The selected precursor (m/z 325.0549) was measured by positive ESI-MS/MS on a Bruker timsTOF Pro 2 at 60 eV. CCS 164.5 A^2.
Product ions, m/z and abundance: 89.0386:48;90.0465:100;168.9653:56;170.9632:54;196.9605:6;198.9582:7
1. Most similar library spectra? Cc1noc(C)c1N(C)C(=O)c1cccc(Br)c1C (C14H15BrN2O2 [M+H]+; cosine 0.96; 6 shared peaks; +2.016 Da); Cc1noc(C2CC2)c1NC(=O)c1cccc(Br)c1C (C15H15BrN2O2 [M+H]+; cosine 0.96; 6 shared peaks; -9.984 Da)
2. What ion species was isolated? [M+H]+
3. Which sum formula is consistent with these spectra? C14H17BrN2O2
4. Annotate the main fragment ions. 196.9605 C8H6BrO+, 168.9653 C7H6Br+, 90.0465 C7H6+, 89.0386 C7H5+
5. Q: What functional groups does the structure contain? amide; lactam; benzene ring; aryl bromide
6. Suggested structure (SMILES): Cc1c(Br)cccc1C(=O)N(C)C1CCN(C)C1=O
7. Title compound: 3-bromo-N,2-dimethyl-N-(1-methyl-2-oxopyrrolidin-3-yl)benzamide
